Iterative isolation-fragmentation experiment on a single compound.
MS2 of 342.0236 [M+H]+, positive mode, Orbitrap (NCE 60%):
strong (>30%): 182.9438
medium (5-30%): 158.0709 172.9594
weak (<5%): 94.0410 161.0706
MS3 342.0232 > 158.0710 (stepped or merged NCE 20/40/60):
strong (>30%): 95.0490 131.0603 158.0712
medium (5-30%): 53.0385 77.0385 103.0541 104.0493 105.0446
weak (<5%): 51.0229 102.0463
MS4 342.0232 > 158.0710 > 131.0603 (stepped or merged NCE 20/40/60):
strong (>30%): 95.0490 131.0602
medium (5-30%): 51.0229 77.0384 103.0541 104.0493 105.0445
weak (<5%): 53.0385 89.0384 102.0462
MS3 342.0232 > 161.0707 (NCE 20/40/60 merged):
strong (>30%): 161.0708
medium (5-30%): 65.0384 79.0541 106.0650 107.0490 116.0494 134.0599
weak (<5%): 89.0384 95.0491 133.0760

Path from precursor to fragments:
C16H13BrN3O+ -(C7H5BrO)-> C9H8N3+ -(CHN)-> C8H7N2+
Formula	C16H12BrN3O
Name	4-bromo-N-[4-(1H-pyrazol-3-yl)phenyl]benzamide
Smiles	c1cc(-c2ccn[nH]2)ccc1NC(=O)c1ccc(Br)cc1
